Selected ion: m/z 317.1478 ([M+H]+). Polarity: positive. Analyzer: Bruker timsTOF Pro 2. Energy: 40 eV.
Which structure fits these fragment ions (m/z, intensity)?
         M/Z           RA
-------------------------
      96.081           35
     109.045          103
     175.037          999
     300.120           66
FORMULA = C15H19F3N2O2
SMILES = NC(=O)CC1CCCN(Cc2cccc(OC(F)(F)F)c2)C1
NAME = 2-(1-{[3-(trifluoromethoxy)phenyl]methyl}piperidin-3-yl)acetamide
